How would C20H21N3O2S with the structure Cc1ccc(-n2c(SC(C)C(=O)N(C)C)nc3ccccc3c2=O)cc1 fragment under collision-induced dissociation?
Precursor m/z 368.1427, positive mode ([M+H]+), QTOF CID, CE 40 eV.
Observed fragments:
BEGIN PEAKS
mz[72.081]=2 (C4H10N+)
mz[120.045]=2
mz[128.050]=2
mz[146.061]=100
mz[150.038]=8
mz[162.001]=9 (C8H4NOS+)
mz[174.056]=40
mz[235.087]=7 (C15H11N2O+)
mz[295.090]=14 (C17H15N2OS+)
mz[323.085]=17 (C18H15N2O2S+)
END PEAKS
